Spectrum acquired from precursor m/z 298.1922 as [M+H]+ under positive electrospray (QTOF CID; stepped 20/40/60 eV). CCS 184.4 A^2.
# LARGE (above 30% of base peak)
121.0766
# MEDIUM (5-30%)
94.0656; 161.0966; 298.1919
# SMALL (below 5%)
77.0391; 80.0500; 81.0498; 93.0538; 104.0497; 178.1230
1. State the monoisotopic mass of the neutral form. 297.1841
2. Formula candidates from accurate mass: C18H23N3O (+2.7 ppm), C13H29FNO3P (-6.7 ppm), C15H27N3OS (-8.6 ppm); 14 CHNOPSFCl formulas within 10 ppm
3. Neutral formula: C18H23N3O
4. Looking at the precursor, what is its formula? C18H24N3O+
5. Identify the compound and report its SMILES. CC(C)(C)c1cccc(C(=O)NC2CCc3cn[nH]c3C2)c1
